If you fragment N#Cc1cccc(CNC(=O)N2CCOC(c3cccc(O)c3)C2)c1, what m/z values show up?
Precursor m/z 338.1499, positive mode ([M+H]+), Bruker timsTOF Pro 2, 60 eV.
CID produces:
tall [>30%]: 91.0551 [C7H7+],107.0499 [C7H7O+],116.0505 [C8H6N+],127.0552 [C10H7+],134.0609 [C8H8NO+],135.0685 [C8H9NO+],146.0610 [C9H8NO+]
medium [5-30%]: 89.0391 [C7H5+]
Collision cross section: 175.4
